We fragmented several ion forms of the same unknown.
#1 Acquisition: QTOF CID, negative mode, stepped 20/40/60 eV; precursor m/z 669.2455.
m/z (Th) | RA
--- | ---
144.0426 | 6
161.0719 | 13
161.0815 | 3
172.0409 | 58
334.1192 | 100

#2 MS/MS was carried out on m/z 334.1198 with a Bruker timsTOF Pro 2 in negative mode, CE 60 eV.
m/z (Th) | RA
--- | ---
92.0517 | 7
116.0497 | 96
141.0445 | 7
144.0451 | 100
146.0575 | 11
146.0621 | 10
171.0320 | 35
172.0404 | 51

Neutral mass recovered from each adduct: 335.1264 from 669.2455 as [2M-H]-, 335.1271 from 334.1198 as [M-H]-.
Formula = C19H17N3O3
Fragments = from the [M-H]- precursor, 172.0404 C10H6NO2-, 171.0320 C10H5NO2-, 146.0621 C9H8NO-, 144.0451 C9H6NO-, 116.0497 C8H6N-
Smiles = NC(=O)C1Cc2ccccc2N1C(=O)Cc1ccc2c(c1)NC(=O)C2
Name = (2S)-1-[2-(2-oxo-2,3-dihydro-1H-indol-6-yl)acetyl]-2,3-dihydro-1H-indole-2-carboxamide
